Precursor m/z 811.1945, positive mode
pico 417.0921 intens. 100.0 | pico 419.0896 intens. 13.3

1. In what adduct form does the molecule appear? [2M+Na]+
2. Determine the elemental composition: C18H22N2O4S2
3. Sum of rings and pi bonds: 9
4. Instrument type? Bruker timsTOF Pro 2
5. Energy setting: stepped 20/40/60 eV
6. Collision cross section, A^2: 268.5
